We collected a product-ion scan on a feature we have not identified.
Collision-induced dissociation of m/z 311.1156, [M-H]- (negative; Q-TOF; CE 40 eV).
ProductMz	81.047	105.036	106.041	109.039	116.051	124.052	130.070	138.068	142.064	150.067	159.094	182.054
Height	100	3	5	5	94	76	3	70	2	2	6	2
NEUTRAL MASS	312.1222
PRECURSOR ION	C16H15N4O3-
FRAGMENTS	109.039 C5H5N2O-; 106.041 C5H4N3-
FORMULA	C16H16N4O3
RDBE	11
GROUPS	carboxylic acid; amide; benzene ring; indole; pyrazole
SMILES	Cc1cc(C(=O)NC(Cc2c[nH]c3ccccc23)C(=O)O)n[nH]1
